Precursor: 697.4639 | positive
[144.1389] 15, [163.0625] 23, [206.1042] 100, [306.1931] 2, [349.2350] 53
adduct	[2M+H]+
neutral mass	348.2274
formula	C17H28N6O2
smiles	O=C(Nc1cnc(N2CCNCC2)nc1)N1CCCC(CCO)CC1
name	4-(2-hydroxyethyl)-N-[2-(piperazin-1-yl)pyrimidin-5-yl]azepane-1-carboxamide
instrument	Bruker timsTOF Pro 2
collision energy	60 eV
ccs	257.6
